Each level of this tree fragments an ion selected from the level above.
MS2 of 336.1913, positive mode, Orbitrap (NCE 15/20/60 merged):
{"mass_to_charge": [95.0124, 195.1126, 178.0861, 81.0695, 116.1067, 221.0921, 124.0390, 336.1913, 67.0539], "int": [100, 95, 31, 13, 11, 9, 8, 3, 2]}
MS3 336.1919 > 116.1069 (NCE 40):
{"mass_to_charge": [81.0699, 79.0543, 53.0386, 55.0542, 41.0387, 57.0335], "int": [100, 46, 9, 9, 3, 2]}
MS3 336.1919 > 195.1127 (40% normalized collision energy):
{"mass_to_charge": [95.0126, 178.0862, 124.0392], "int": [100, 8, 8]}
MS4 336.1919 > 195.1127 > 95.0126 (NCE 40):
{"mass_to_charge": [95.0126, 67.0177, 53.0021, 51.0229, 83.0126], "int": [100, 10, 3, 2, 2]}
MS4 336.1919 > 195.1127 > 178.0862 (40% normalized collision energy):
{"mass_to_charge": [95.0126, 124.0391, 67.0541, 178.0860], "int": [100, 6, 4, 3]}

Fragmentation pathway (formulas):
C17H26N3O4+ -(C11H12N2O3)-> C6H14NO+
C17H26N3O4+ -(C7H11NO2)-> C10H15N2O2+ -(C5H12N2)-> C5H3O2+
C17H26N3O4+ -(C7H11NO2)-> C10H15N2O2+ -(H3N)-> C10H12NO2+
Q: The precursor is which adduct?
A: [M+H]+
Q: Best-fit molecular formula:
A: C17H25N3O4
Q: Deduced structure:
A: O=C(NC1CCC(O)CC1)NC1CCN(C(=O)c2ccco2)CC1
Q: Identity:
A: 1-[1-(furan-2-carbonyl)piperidin-4-yl]-3-[(1r,4r)-4-hydroxycyclohexyl]urea
